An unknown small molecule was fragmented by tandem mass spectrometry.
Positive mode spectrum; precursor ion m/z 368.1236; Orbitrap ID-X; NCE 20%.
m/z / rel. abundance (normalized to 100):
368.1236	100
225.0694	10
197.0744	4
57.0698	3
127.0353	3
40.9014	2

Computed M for [M+H]+: 368.1236 - 1.0073 = 367.1163
Taking C17H19F2N3O2S from the 48 candidates at 5 ppm (-0.8 ppm error, RDBE 9).
Assigned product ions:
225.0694 C10H13N2O2S+, loss of C7H7F2N
197.0744 C9H13N2OS+, loss of C8H7F2NO
Substructures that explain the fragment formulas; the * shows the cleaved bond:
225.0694 *C(=O)Cc1csc(NC(=O)C(C)(C)C)n1
197.0744 *Cc1csc(NC(=O)C(C)(C)C)n1
Match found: C17H19F2N3O2S / CC(C)(C)C(=O)Nc1nc(CC(=O)NCc2c(F)cccc2F)cs1
